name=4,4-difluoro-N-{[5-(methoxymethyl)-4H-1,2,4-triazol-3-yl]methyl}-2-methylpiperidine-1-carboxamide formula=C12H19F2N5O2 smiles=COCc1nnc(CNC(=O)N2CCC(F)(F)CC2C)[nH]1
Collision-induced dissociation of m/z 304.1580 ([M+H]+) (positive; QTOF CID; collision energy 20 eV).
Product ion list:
>30%: 169.073
5-30%: 136.094, 304.158, 162.073, 126.067, 137.046, 142.066
<5%: 272.132
